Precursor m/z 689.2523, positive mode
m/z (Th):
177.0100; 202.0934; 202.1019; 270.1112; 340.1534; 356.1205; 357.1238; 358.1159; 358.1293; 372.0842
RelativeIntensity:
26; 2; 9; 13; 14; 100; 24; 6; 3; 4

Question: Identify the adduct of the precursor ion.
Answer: [2M+Na]+
Question: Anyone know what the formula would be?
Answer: C17H20FN3OS
Question: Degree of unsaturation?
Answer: 9
Question: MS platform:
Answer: Bruker timsTOF Pro 2
Question: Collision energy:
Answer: 60 eV
Question: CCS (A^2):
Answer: 251.5
